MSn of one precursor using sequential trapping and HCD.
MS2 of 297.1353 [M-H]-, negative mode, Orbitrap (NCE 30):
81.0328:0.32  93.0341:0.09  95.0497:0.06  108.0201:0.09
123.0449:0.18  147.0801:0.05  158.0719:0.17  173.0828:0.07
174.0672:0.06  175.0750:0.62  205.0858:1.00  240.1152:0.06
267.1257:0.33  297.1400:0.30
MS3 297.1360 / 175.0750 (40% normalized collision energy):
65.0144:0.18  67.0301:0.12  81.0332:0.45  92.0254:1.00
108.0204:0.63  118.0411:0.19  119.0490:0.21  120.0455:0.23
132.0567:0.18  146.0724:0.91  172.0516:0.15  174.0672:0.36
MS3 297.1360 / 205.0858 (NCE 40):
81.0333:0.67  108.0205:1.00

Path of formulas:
C16H17N4O2-, minus C7H8NO gives C9H9N3O-
C16H17N4O2-, minus C6H6N gives C10H11N3O2-
1. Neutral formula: C16H18N4O2
2. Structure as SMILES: C1(C(=O)Nc2cnn(Cc3ccncc3)c2)CC12CCOC2
